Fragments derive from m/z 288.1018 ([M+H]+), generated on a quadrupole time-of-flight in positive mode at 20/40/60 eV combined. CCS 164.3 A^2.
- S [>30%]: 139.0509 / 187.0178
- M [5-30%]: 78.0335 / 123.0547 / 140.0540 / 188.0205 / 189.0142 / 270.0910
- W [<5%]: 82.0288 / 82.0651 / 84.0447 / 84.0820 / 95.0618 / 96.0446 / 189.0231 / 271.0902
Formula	C11H17N3O4S
Smiles	Cn1cc(S(=O)(=O)N2CCC(C)(O)C2)cc1C(N)=O
